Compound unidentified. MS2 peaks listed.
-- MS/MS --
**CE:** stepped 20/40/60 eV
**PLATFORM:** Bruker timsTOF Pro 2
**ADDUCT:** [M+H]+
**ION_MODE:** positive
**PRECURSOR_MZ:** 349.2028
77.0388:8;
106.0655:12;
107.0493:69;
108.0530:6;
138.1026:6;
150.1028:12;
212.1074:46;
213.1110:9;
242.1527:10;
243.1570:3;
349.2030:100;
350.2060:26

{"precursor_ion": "C21H25N4O+", "diagnostic_ions": "77.0388 = phenyl", "formula": "C21H24N4O", "rdbe": "12", "smiles": "Oc1cccc(CNc2ccc(Cc3nnc4n3CCCCC4)cc2)c1"}
